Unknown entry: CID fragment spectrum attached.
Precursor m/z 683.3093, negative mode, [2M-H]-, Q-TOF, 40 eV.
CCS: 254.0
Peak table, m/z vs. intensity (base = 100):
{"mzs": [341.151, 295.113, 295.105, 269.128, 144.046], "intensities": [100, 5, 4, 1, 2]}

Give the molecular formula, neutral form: C19H22N2O4. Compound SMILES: CCOC(=O)C1(NC(=O)c2cc3ccccc3c(=O)[nH]2)CCCCC1.
